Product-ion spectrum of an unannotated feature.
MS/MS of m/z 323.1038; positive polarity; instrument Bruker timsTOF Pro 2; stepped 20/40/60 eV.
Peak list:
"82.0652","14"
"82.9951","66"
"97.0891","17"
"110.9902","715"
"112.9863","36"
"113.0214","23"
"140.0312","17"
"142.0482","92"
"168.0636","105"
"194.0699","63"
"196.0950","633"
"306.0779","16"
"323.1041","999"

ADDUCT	[M+H]+
FORMULA	C13H17F3N2O2S
GROUPS	amide, alcohol, tertiary amine, piperidine, thiophene, trifluoromethyl
SMILES	O=C(NC1CCN(CC(O)C(F)(F)F)CC1)c1ccsc1
